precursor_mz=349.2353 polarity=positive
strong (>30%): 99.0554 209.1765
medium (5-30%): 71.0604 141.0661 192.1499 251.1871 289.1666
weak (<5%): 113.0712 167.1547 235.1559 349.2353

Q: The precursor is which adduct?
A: [M+H]+
Q: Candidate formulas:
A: C17H28N6O2 (+1.9 ppm), C22H33FS (-1.9 ppm), C15H33N4O3P (-2.9 ppm), C16H33ClN4O2 (-3.4 ppm), C12H29ClN10 (+4.3 ppm); 9 CHNOPSFCl formulas within 5 ppm
Q: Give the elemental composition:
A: C17H28N6O2
Q: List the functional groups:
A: amide; lactam; secondary amine; piperazine; pyrazole
Q: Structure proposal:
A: Cc1nn(CCCCC)c(C)c1C=NNC(=O)CC1NCCNC1=O
Q: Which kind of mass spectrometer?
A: Orbitrap ID-X
Q: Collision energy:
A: NCE 30
